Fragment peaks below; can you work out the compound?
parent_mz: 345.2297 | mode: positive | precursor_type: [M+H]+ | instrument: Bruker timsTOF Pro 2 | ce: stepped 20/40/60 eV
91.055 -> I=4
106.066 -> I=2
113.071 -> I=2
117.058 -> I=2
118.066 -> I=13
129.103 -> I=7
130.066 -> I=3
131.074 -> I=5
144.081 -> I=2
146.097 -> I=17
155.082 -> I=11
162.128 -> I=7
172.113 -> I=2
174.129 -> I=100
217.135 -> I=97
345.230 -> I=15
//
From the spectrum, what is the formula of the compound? C19H28N4O2
Q: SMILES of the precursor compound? CC(=O)NC1CCN(C(=O)NCc2ccccc2N2CCCCC2)C1
